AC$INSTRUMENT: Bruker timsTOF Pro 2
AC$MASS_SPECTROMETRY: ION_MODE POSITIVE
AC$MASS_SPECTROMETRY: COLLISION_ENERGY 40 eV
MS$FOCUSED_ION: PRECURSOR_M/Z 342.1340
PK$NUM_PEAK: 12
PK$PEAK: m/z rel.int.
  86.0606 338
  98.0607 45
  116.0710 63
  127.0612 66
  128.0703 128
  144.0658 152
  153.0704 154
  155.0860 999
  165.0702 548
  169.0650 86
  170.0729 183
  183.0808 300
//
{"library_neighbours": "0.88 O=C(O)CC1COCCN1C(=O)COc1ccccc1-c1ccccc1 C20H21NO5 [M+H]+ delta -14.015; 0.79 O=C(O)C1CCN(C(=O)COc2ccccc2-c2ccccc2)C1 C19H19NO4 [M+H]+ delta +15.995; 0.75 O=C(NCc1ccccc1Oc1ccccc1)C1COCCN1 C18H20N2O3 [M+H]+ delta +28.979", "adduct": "[M+H]+", "neutral_mass": "341.1263", "formula": "C19H19NO5", "precursor_ion": "C19H20NO5+", "rdbe": "11", "smiles": "c1ccc(-c2ccccc2OCC(=O)N2CCOC(C(=O)O)C2)cc1"}
